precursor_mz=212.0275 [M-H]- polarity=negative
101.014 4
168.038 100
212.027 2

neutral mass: 213.0350
formula: C8H5F2N3O2
precursor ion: C8H4F2N3O2-
neutral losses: CO2 (carbon dioxide) to 168.038
groups: carboxylic acid; pyrazole; pyrimidine
smiles: O=C(O)c1cc2nc(C(F)F)ccn2n1
name: 5-(DIFLUOROMETHYL)PYRAZOLO[1,5-A]PYRIMIDINE-2-CARBOXYLIC ACID
instrument: Orbitrap ID-X
collision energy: NCE 15
